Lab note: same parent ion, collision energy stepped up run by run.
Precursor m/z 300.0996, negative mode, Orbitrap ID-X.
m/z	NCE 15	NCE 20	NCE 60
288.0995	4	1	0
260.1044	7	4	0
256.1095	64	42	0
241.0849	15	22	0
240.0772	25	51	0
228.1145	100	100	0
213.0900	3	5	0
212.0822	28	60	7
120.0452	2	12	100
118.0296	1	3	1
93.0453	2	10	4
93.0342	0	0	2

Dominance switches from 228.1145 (C13H14N3O-) to 120.0452 (C7H6NO-) across the collision energy range.
Ionization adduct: [M-H]-
For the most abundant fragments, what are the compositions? 256.1095 C14H14N3O2-, 240.0772 C13H10N3O2-, 228.1145 C13H14N3O-, 212.0822 C12H10N3O-, 120.0452 C7H6NO-
Identify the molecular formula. C15H15N3O4
Structure, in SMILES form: COc1ccc(C(NC(=O)c2cc(C)ncn2)C(=O)O)cc1
